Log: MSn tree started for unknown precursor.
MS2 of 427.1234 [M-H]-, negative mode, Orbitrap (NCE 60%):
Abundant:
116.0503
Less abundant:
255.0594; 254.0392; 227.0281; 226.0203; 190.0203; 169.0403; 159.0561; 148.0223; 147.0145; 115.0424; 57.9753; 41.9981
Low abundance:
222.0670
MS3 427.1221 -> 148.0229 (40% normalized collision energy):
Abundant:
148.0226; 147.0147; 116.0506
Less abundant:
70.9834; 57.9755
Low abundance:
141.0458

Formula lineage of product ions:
C24H19N4O2S- -(C16H13N3O2)-> C8H6NS-
Q: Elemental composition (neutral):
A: C24H20N4O2S
Q: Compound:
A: N-[(6-ETHYL-5-OXO-5,6-DIHYDROPYRIDO[2,3-B][1,5]BENZOTHIAZEPIN-9-YL)METHYL]-1H-INDOLE-4-CARBOXAMIDE
Q: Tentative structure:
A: CCN1C(=O)c2cccnc2Sc2cc(CNC(=O)c3cccc4[nH]ccc34)ccc21
